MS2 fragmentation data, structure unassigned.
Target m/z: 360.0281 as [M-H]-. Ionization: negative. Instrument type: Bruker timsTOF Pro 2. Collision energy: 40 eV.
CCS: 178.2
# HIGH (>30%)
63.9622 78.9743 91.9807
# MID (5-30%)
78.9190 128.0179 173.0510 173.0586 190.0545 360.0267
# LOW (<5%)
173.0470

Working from [M-H]-: M = 360.0281 + 1.0073 = 361.0354 Da.
Elemental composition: C14H20BrNO3S, +1.8 ppm, RDBE 5.
Fragment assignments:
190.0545 C7H12NO3S-, loss of C7H7Br
173.0510 C7H11NO2S-, loss of C7H8BrO
128.0179 C5H6NOS-, loss of C9H13BrO2
91.9807 CH2NO2S-, loss of C13H17BrO
78.9743 HNO2S-, loss of C14H18BrO
78.9190 Br-, loss of C14H19NO3S; bromide
63.9622 O2S-, loss of C14H19BrNO
Fragment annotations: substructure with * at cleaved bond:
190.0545 *S(=O)(=O)NCCC1CCCCO1
78.9743 *NS(*)(=O)=O
Taken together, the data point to O=S(=O)(Cc1ccc(Br)cc1)NCCC1CCCCO1 (C14H20BrNO3S).
